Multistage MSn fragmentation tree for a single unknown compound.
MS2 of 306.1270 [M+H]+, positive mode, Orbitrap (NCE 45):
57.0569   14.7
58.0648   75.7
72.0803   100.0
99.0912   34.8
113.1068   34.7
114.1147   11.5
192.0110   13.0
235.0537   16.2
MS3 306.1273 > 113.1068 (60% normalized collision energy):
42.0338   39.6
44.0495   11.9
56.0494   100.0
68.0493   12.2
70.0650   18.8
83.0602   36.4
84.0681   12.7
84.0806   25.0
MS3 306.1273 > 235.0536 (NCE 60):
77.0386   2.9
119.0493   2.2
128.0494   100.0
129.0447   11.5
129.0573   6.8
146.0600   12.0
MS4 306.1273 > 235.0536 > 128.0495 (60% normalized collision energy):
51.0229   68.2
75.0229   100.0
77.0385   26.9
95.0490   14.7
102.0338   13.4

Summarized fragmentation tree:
C15H20N3O2S+ -(C9H7NO2S)-> C6H13N2+
C15H20N3O2S+ -(C4H9N)-> C11H11N2O2S+ -(C2H5NO2S)-> C9H6N+
1. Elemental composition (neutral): C15H19N3O2S
2. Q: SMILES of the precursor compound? CCN1CCN(S(=O)(=O)c2cccc3cccnc23)CC1
